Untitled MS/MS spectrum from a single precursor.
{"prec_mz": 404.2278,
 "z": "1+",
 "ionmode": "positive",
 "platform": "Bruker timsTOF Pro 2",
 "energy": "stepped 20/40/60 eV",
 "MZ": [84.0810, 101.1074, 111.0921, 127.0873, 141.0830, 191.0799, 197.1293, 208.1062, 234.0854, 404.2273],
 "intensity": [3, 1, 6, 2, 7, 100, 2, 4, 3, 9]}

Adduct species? [M+H]+. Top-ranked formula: C18H28F3N5O2. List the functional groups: amide; urea; piperidine; pyrazole; trifluoromethyl. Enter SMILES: N(C(=O)NC1CCN(C(=O)C(C)C)CC1)C(c1c(C)nn(C)c1C)C(F)(F)F. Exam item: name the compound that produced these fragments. 1-[1-(2-methylpropanoyl)piperidin-4-yl]-3-[2,2,2-trifluoro-1-(1,3,5-trimethyl-1H-pyrazol-4-yl)ethyl]urea.
